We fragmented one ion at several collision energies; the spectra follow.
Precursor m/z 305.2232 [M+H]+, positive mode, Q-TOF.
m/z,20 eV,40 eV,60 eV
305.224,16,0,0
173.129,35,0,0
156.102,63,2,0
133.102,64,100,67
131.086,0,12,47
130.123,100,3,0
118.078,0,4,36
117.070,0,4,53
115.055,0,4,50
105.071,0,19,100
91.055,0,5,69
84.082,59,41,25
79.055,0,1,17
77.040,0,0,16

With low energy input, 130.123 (C7H16NO+) is the prominent product ion; with high energy input, 105.071 (C8H9+) is.
Which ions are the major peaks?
173.129 C8H17N2O2+; 156.102 C8H14NO2+; 133.102 C10H13+; 131.086 C10H11+; 130.123 C7H16NO+; 118.078 C9H10+; 117.070 C9H9+; 115.055 C9H7+
Anyone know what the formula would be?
C18H28N2O2
Known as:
N-[1-(3,5-dimethylphenyl)ethyl]-4-ethoxypiperidine-1-carboxamide
Structure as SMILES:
CCOC1CCN(C(=O)NC(C)c2cc(C)cc(C)c2)CC1
